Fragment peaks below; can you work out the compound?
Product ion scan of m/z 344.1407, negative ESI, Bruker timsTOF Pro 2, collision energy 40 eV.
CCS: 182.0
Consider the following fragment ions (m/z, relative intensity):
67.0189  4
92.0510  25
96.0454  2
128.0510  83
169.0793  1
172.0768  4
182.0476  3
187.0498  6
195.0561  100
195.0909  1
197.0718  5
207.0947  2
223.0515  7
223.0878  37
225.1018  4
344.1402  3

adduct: [M-H]-
formula: C21H19N3O2
name: N-phenyl-1-(quinoline-5-carbonyl)pyrrolidine-2-carboxamide
smiles: O=C(Nc1ccccc1)C1CCCN1C(=O)c1cccc2ncccc12
